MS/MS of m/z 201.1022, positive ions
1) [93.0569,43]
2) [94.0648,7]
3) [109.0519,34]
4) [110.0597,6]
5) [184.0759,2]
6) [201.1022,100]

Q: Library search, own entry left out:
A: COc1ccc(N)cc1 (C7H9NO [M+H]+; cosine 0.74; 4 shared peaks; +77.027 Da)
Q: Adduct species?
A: [M+H]+
Q: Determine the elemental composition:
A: C12H12N2O
Q: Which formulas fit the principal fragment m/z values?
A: 110.0597 C6H8NO+, 109.0519 C6H7NO+, 94.0648 C6H8N+, 93.0569 C6H7N+
Q: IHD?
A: 8
Q: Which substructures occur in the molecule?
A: phenol; aniline nitrogen; benzene ring; pyridine
Q: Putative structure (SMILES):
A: Oc1ccccc1NCc1ccccn1
Q: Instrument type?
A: Orbitrap ID-X
Q: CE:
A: NCE 20
